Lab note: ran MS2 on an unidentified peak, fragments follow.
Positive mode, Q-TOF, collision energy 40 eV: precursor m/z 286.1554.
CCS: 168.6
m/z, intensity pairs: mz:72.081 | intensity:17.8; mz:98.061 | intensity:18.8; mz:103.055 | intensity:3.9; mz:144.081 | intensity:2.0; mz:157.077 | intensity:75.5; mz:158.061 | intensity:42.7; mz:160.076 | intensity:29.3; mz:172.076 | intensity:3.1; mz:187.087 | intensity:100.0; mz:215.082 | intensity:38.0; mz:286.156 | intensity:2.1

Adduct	[M+H]+
Formula	C16H19N3O2
Smiles	CCc1ccc2nc(CC(=O)N3CCCC3)[nH]c(=O)c2c1
